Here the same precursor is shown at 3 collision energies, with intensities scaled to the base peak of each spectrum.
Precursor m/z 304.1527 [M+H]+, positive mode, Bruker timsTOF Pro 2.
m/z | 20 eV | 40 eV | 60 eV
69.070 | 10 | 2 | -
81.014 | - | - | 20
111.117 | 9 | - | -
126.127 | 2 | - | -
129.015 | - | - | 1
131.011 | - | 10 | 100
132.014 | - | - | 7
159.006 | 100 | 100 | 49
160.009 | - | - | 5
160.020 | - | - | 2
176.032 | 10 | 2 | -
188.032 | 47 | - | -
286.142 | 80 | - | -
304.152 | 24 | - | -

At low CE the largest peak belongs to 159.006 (C7H2F3O+); by high CE, 131.011 (C6H2F3+) is largest.
FRAGMENTS: 286.142 C15H19F3NO+, 188.032 C8H5F3NO+, 176.032 C7H5F3NO+, 159.006 C7H2F3O+, 131.011 C6H2F3+
FORMULA: C15H20F3NO2
SMILES: CC(C)CC(CCO)CNC(=O)c1cc(F)c(F)c(F)c1
NAME: 3,4,5-trifluoro-N-[4-hydroxy-2-(2-methylpropyl)butyl]benzamide
